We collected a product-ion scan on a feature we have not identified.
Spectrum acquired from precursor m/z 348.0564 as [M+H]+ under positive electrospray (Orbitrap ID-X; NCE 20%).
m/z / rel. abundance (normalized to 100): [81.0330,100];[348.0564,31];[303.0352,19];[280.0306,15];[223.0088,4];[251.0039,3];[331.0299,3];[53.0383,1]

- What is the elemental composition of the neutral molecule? C16H14ClN3O2S
- Compound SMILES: c1ccc(CNC(=O)Cc2csc(Nc3cccc(Cl)c3)n2)o1
